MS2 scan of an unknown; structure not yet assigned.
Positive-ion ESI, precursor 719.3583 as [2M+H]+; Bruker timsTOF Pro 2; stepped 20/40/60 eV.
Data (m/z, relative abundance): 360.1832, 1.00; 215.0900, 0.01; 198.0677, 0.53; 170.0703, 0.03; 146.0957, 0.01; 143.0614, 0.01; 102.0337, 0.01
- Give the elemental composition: C21H21N5O
- In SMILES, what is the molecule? NC1CN(C(=O)c2cccc(Nc3cnccn3)c2)CC1c1ccccc1
